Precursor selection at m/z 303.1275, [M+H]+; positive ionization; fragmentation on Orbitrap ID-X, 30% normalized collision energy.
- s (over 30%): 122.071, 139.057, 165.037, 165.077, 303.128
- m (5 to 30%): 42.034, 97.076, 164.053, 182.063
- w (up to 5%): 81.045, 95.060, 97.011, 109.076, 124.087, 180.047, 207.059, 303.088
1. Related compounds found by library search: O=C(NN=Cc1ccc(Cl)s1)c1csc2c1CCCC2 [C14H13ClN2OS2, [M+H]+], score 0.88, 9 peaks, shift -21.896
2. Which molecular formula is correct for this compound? C15H18N4OS
3. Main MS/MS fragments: 165.077 C7H9N4O+, 165.037 C9H9OS+, 139.057 C8H11S+, 122.071 C6H8N3+, 97.076 C5H9N2+
4. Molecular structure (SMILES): Cc1nn(C)cc1C=NNC(=O)c1csc2c1CCCC2
5. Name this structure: N'-[(E)-(1,3-dimethyl-1H-pyrazol-4-yl)methylidene]-4,5,6,7-tetrahydro-1-benzothiophene-3-carbohydrazide
